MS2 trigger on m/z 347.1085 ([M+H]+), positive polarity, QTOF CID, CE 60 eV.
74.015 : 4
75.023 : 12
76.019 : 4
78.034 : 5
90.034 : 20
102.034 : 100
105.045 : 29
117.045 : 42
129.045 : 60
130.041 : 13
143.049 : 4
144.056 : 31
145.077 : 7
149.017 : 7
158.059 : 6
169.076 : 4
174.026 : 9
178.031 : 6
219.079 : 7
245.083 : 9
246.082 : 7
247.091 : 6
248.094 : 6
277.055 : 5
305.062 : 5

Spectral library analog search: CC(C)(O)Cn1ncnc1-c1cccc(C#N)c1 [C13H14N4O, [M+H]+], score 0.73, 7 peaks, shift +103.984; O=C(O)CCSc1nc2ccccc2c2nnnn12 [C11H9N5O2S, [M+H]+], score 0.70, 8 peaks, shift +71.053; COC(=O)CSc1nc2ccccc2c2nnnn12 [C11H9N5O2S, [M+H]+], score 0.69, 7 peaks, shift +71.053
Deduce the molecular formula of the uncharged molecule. C18H14N6S
Structure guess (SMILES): c1cncc(-c2nnc(Sc3cnc4ccccc4n3)n2C2CC2)c1
